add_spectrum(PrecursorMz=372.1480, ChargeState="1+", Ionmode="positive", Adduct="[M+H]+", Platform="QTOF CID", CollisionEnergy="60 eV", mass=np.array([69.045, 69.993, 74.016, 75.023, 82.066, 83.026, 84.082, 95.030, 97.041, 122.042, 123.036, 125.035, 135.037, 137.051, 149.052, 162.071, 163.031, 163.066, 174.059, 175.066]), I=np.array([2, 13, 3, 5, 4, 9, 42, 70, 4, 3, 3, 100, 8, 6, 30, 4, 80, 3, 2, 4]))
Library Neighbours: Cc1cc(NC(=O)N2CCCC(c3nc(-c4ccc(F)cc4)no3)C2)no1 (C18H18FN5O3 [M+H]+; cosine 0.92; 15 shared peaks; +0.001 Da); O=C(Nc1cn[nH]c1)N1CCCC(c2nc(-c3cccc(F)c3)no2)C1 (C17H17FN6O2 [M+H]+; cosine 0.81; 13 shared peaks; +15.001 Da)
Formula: C18H18FN5O3
Diagnostic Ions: 84.082 = tetrahydropyridinium (piperidine type)
Smiles: Cc1cc(NC(=O)N2CCCC(c3nc(-c4cccc(F)c4)no3)C2)no1
